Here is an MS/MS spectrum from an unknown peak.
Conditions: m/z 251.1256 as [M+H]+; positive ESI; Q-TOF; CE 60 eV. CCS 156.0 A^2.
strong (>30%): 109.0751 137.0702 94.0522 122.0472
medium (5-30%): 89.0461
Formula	C10H14N6O2
Smiles	CCc1nn(C)cc1C(=O)Nc1n[nH]c(OC)n1
Name	3-ethyl-N-(5-methoxy-1H-1,2,4-triazol-3-yl)-1-methyl-1H-pyrazole-4-carboxamide
